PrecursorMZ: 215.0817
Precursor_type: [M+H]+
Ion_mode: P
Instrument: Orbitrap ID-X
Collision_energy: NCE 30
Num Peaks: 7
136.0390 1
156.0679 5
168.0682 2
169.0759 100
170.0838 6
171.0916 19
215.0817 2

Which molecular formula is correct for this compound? C12H10N2O2. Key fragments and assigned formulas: 171.0916 C11H11N2+, 170.0838 C11H10N2+, 169.0759 C11H9N2+, 156.0679 C10H8N2+. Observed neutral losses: CO2 (carbon dioxide) to 171.0916; CH2O2 (formic acid (or H2O + CO)) to 169.0759. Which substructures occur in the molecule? carboxylic acid; benzene ring. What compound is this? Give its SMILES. O=C(O)c1nc2ccccc2nc1C1CC1.
